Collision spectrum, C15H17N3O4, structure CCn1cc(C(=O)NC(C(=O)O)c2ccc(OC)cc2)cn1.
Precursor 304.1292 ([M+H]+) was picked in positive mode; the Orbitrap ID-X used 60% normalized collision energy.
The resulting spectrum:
{95.0242 100 / 109.0651 71 / 123.0557 52 / 137.0603 41 / 94.0416 31 / 95.0493 14 / 79.0544 5 / 165.0554 4 / 136.0763 3 / 81.0701 3 / 105.0450 3 / 91.0545 3}
